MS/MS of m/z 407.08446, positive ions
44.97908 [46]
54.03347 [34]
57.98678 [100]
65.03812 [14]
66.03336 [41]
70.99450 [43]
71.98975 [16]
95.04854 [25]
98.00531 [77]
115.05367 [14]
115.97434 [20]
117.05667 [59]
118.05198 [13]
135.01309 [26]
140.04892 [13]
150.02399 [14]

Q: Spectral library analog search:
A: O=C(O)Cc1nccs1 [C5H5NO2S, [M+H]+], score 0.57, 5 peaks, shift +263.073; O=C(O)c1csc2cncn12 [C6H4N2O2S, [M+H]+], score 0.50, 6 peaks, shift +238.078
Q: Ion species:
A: [M+H]+
Q: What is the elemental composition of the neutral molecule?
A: C18H14N8S2
Q: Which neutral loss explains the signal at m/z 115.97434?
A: C14H11N8
Q: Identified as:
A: 2-phenyl-5-({4-[(2-phenyl-2H-tetraazol-5-yl)sulfanyl]-2-butynyl}sulfanyl)-2H-tetraazole
Q: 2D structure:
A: C(#CCSc1nnn(-c2ccccc2)n1)CSc1nnn(-c2ccccc2)n1
Q: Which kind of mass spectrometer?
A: Orbitrap ID-X
Q: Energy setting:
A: NCE 60
